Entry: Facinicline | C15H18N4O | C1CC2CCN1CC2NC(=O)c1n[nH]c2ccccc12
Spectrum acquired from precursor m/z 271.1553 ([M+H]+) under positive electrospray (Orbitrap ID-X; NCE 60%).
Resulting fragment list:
110.0962: 100
145.0396: 64
82.0649: 41
81.0696: 32
153.1021: 18
68.0492: 16
56.0493: 15
55.0541: 12
93.0696: 11
271.1559: 11
79.0540: 10
